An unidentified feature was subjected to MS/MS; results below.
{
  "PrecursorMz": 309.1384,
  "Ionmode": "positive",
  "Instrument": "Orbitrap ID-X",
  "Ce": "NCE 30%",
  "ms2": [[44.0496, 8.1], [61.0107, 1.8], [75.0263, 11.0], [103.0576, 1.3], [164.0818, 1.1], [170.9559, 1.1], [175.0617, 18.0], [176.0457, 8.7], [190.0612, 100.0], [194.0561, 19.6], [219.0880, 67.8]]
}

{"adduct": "[M+H]+", "formula": "C14H20N4O2S", "smiles": "COc1c(C(=O)NCCSC(C)C)cnc2c1cnn2C"}
